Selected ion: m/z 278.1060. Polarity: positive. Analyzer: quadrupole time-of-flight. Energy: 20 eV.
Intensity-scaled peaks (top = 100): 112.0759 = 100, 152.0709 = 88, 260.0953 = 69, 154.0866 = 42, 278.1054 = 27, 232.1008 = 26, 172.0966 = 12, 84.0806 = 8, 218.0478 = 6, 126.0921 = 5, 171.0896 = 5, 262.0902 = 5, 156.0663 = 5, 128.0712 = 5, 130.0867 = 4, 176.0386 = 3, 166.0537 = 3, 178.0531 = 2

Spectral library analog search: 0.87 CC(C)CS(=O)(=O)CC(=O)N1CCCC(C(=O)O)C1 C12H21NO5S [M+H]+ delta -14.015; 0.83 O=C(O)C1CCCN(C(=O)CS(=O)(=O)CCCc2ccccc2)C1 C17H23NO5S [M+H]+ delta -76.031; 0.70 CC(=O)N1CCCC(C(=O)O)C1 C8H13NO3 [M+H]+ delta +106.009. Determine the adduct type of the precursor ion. [M+H]+. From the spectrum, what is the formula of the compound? C11H19NO5S. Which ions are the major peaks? 260.0953 C11H18NO4S+; 152.0709 C8H10NO2+; 112.0759 C6H10NO+. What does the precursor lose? H2O (water) to 260.0953. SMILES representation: CC(C)S(=O)(=O)CC(=O)N1CCCC(C(=O)O)C1. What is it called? 1-[2-(propane-2-sulfonyl)acetyl]piperidine-3-carboxylic acid.
